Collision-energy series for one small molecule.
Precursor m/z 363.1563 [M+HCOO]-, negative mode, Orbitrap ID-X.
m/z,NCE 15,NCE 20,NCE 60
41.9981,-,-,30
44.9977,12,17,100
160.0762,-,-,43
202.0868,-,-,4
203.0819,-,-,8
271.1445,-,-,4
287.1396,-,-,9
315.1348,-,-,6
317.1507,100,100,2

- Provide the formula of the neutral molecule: C17H22N2O4
- Translate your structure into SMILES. O=C(NC1(CO)CCOCC1)c1cccc(N2CCCC2=O)c1
